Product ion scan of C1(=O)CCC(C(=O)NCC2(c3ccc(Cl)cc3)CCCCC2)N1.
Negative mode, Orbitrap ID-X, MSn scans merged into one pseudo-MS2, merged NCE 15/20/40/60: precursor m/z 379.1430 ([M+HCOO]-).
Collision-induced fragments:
**+++ (30-100%)** 333.137
**++ (5-30%)** 44.998 139.051 193.079
**+ (0-5%)** 82.030 141.067 157.102 191.063 297.161
